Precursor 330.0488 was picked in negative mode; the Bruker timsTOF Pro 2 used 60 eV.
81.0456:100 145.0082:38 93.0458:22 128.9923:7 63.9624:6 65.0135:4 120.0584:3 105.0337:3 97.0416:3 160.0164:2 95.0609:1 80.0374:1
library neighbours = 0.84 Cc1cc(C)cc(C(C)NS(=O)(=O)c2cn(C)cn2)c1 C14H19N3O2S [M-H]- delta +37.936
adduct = [M-H]-
formula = C13H15ClFN3O2S
smiles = Cn1nccc1S(=O)(=O)NC(C)(C)c1cccc(Cl)c1F
